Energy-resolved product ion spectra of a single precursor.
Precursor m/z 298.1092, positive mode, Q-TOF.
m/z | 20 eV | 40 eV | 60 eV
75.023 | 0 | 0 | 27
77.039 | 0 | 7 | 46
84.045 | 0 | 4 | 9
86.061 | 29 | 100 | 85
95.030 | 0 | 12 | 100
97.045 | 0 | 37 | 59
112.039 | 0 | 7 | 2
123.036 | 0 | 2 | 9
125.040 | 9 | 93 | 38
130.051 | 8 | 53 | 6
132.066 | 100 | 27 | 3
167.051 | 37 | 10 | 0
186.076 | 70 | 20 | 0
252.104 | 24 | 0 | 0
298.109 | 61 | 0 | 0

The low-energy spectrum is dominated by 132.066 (C5H10NO3+), the high-energy spectrum by 95.030 (C6H4F+).
What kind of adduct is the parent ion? [M+H]+. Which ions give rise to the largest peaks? 252.104 C13H15FNO3+, 186.076 C8H12NO4+, 167.051 C9H8FO2+, 132.066 C5H10NO3+, 130.051 C5H8NO3+, 125.040 C7H6FO+, 97.045 C6H6F+, 95.030 C6H4F+. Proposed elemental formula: C14H16FNO5. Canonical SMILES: O=C(O)C1CN(C(=O)CCOc2ccccc2F)CCO1.
